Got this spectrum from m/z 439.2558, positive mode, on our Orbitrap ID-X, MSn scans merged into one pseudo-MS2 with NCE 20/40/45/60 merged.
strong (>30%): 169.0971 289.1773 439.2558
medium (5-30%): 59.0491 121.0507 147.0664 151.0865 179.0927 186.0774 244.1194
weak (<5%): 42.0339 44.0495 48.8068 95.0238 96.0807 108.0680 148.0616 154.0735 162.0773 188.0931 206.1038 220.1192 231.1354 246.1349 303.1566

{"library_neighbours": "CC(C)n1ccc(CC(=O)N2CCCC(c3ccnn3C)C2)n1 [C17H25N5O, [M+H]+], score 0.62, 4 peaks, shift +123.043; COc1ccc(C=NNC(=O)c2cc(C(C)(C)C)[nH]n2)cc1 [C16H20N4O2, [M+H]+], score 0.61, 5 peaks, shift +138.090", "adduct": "[M+H]+", "formula": "C22H30N8O2", "fragments": "289.1773 C14H21N6O+; 244.1194 C12H14N5O+; 186.0774 C9H8N5+; 179.0927 C8H11N4O+; 151.0865 C8H11N2O+; 147.0664 C7H7N4+; 121.0507 C5H5N4+; 59.0491 C3H7O+", "smiles": "C1C2CN(C(=O)c3cc(C(C)(C)C)[nH]n3)CC2CN1c1ncnc2c1ncn2CCOC"}
